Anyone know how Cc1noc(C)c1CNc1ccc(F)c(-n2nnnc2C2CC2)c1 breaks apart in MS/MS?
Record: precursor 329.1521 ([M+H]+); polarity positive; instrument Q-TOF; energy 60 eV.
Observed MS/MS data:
98.041 90
105.046 49
125.052 63
145.076 51
150.060 51
151.057 58
175.067 100 C10H8FN2+
177.073 34
